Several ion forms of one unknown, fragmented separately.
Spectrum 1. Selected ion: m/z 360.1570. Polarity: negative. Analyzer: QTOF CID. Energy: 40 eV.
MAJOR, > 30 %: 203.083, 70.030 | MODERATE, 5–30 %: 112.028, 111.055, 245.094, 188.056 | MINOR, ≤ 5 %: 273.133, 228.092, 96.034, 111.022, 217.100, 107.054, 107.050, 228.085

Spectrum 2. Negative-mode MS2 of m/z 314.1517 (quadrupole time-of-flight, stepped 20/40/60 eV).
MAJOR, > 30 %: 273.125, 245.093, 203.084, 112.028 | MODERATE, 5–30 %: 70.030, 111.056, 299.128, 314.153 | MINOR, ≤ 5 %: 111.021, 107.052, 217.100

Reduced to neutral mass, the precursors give 315.1588 from 360.1570 as [M+HCOO]-; 315.1590 from 314.1517 as [M-H]-.
Question: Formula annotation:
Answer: C17H21N3O3
Question: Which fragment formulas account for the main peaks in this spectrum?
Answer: from the [M-H]- precursor, 299.128 C16H17N3O3-, 273.125 C15H17N2O3-, 203.084 C11H11N2O2-, 111.056 C5H7N2O-, 107.052 C7H7O-
Question: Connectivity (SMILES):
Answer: COc1cccc(C2(NC(=O)Nc3c(C)noc3C)CCC2)c1
